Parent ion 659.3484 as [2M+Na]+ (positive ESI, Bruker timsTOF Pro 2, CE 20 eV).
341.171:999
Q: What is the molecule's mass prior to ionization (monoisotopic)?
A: 318.1804
Q: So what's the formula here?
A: C15H22N6O2
Q: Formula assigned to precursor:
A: C30H44N12NaO4+
Q: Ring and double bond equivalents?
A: 8
